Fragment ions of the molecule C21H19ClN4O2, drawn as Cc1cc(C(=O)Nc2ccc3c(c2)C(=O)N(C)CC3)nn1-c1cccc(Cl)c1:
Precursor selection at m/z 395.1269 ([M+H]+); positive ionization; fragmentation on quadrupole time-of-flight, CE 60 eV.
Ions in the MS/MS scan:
111.0003 (3) [C6H4Cl+]
114.0344 (5) [C8H4N+]
115.0417 (3) [C8H5N+]
122.9999 (5)
128.0503 (5) [C9H6N+]
129.0579 (9) [C9H7N+]
150.0113 (17)
152.0265 (3)
155.0613 (58) [C10H7N2+]
156.0686 (43) [C10H8N2+]
164.0272 (5)
176.0144 (11)
183.0562 (3) [C11H7N2O+]
184.0640 (12)
219.0324 (100) [C11H8ClN2O+]
237.0427 (2)
CCS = 206.2
